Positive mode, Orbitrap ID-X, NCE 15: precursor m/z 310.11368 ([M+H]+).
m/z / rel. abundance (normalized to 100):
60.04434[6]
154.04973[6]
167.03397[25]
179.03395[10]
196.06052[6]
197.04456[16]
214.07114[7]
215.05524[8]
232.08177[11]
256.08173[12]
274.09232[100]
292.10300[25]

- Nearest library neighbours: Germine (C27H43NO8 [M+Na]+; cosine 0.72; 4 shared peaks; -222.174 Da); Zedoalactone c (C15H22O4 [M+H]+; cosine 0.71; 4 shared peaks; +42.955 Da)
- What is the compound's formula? C11H19NO9
- Assign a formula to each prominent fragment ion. 292.10300 C11H18NO8+, 274.09232 C11H16NO7+, 167.03397 C8H7O4+
- Can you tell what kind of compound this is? Organic oxygen compounds > Organooxygen compounds > Carbohydrates and carbohydrate conjugates
- Proposed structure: C1(O)CC(O)(C(=O)O)OC(C(O)C(O)CO)C1NC(C)=O
- Assigned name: N-acetylneuraminic acid
- Typical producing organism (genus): Homo
